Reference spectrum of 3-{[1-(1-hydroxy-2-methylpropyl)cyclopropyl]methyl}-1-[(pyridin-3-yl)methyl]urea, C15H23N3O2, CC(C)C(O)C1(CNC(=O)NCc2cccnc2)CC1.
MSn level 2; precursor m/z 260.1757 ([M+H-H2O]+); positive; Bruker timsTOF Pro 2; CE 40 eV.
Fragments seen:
strong (>30%): 135.0559 [C7H7N2O+]
medium (5-30%): 109.1013 [C8H13+] 93.0574 [C6H7N+] 92.0495 [C6H6N+] 81.0696 [C6H9+] 70.0651 [C4H8N+] 67.0542 [C5H7+]
weak (<5%): 126.1271 [C8H16N+]
